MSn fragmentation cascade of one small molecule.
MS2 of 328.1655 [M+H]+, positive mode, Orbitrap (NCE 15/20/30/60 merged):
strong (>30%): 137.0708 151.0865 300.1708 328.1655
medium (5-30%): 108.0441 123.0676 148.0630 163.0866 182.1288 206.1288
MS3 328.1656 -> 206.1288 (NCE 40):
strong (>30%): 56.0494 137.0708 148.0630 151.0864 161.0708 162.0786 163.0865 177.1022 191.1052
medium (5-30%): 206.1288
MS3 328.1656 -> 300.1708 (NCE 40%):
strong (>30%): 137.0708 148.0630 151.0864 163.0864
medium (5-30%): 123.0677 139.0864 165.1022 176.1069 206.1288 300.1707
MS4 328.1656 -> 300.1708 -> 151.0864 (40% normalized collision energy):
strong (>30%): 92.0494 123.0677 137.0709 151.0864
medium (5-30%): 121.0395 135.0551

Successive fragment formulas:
C18H22N3O3+ -(C7H6O2)-> C11H16N3O+
C18H22N3O3+ -(CO)-> C17H22N3O2+ -(C9H11NO)-> C8H11N2O+
Q: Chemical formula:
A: C18H21N3O3
Q: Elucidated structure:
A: COc1cc(N2CCN(CCOc3ccccc3)CC2=O)ccn1
